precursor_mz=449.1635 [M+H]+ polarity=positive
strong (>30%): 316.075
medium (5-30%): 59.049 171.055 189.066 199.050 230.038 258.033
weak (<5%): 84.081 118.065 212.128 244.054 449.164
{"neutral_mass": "448.1569", "formula": "C24H24N4O3S", "fragments": "316.075 C15H14N3O3S+, 258.033 C12H8N3O2S+, 230.038 C11H8N3OS+", "smiles": "N1(C(=O)CSc2nc3c([nH]c4ccccc43)c(=O)n2CCOC)CCCc2ccccc21", "instrument": "Orbitrap ID-X", "collision_energy": "merged NCE 20/30/60"}
